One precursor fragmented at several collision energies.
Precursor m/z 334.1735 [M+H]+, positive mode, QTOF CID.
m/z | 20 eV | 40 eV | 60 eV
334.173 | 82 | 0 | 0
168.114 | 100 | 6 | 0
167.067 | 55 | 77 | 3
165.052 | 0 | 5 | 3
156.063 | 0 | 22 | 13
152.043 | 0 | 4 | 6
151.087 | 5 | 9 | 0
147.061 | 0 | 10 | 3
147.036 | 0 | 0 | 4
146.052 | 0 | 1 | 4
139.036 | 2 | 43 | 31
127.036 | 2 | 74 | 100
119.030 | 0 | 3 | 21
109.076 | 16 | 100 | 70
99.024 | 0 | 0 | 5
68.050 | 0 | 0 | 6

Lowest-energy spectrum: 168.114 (C8H14N3O+) on top. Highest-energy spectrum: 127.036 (C7H5F2+) on top.
{"formula": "C18H21F2N3O", "smiles": "Cc1n[nH]c(C)c1CCC(=O)NC1(c2ccc(F)cc2F)CCC1"}
